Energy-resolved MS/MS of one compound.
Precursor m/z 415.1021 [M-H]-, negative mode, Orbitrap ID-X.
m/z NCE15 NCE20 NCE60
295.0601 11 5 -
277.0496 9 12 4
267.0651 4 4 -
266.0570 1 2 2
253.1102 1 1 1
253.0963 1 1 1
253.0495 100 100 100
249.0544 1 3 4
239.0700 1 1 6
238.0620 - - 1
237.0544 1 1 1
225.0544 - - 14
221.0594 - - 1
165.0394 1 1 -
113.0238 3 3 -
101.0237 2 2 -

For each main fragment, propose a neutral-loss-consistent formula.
295.0601 C17H11O5-, 277.0496 C17H9O4-, 253.0495 C15H9O4-, 225.0544 C14H9O3-
Give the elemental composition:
C21H20O9
Structure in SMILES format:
Cc1cc(O)c2c(c1)C(=O)c1cccc(OC3OC(CO)C(O)C(O)C3O)c1C2=O
What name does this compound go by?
Chrysophanol-8-O-beta-D-glucopyranoside
Organism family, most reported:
Polygonaceae
